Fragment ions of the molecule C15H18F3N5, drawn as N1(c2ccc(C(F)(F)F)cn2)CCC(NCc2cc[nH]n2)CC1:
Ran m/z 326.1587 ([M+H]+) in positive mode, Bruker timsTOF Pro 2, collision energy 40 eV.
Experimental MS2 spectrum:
# MAJOR, above 30% of base peak
175.048 [C7H6F3N2+]
# MODERATE, 5-30%
229.095 [C11H12F3N2+]	201.064 [C9H8F3N2+]	81.045 [C4H5N2+]
# MINOR, below 5%
146.022 [C6H3F3N+]
